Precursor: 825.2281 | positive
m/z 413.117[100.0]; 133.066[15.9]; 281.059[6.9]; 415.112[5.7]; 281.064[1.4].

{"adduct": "[2M+H]+", "formula": "C21H20N2O5S", "groups": "amide; sulfonamide; benzene ring; furan", "smiles": "O=C(NC1CCOc2ccccc21)c1cccc(S(=O)(=O)NCc2ccco2)c1", "instrument": "Bruker timsTOF Pro 2", "collision_energy": "20 eV", "ccs": "260.1"}
